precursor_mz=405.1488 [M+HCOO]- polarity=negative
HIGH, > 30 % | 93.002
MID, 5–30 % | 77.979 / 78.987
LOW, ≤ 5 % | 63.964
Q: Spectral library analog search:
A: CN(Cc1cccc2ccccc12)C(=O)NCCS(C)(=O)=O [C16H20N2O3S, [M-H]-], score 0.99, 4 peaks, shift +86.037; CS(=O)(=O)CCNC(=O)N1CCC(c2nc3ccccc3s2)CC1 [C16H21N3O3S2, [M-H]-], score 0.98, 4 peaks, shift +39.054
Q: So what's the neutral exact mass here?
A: 360.1508
Q: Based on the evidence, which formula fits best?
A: C19H24N2O3S
Q: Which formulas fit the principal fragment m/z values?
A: 93.002 C2H5O2S-; 78.987 CH3O2S-; 77.979 CH2O2S-
Q: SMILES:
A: CS(=O)(=O)CCNC(=O)N1CCC(c2cccc3ccccc23)CC1
Q: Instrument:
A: Bruker timsTOF Pro 2
Q: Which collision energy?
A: 60 eV
Q: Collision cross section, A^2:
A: 203.6
